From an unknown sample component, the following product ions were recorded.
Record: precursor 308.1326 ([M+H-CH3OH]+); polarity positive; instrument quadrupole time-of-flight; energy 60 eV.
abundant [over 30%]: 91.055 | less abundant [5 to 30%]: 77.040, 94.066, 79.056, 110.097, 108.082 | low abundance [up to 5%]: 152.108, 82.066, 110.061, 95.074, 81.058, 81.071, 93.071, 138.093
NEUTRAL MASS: 339.1504
PRECURSOR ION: C16H22NO3S+
FRAGMENTS: 94.066 C6H8N+; 91.055 C7H7+; 77.040 C6H5+
DIAGNOSTIC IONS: 77.040 = phenyl
FORMULA: C17H25NO4S
RDBE: 6
GROUPS: methoxy; sulfonamide; benzene ring; morpholine
SMILES: COC1CCCC1C1COCCN1S(=O)(=O)c1ccccc1C
